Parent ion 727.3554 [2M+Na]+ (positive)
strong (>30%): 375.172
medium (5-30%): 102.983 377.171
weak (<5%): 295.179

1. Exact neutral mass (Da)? 352.1821
2. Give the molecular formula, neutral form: C18H28N2O3S
3. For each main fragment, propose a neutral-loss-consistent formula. 102.983 CH4NaO2S+
4. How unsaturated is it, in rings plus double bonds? 6
5. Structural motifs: sulfone
6. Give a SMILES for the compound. CS(=O)(=O)C1(c2noc(C3CCCC4CCCCC43)n2)CCCC1
7. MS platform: Bruker timsTOF Pro 2
8. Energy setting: 60 eV
9. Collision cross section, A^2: 262.1
